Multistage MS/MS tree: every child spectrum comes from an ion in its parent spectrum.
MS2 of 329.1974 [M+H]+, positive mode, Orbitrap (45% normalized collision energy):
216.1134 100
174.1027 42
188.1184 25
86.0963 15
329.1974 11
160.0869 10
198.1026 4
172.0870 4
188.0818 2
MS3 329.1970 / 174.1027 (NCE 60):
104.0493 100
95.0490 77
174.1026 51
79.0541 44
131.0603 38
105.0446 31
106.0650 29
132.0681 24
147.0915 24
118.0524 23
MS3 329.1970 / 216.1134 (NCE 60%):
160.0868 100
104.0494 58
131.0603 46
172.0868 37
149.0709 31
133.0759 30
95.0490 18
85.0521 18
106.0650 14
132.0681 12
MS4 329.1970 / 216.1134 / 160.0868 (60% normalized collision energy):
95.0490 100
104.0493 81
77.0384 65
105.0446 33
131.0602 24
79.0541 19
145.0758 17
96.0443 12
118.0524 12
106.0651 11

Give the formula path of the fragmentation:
C18H25N4O2+, minus C8H13NO2 gives C10H12N3+
C18H25N4O2+, minus C6H11NO gives C12H14N3O+, minus C3H4O gives C9H10N3+
Formula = C18H24N4O2
Smiles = Cc1cc(C)c(C#N)c(N2CCOC(C(=O)N3CCCCC3)C2)n1
